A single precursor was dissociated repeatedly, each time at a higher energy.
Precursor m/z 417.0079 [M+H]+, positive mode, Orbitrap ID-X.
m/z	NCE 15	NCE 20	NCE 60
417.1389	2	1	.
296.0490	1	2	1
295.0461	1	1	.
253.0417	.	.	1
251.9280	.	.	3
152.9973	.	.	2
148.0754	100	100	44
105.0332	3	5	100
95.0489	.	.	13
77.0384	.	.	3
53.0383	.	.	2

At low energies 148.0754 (C9H10NO+) dominates the spectrum; 105.0332 (C7H5O+) does so at high energies.
Question: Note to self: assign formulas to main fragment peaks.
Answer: 148.0754 C9H10NO+, 105.0332 C7H5O+
Question: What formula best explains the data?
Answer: C16H14Cl2N2O5S
Question: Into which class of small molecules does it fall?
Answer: Benzenoids > Benzene and substituted derivatives > Benzoic acids and derivatives
Question: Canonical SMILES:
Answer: NS(=O)(=O)c1cc(C(=O)OCCNC(=O)c2ccccc2)c(Cl)cc1Cl
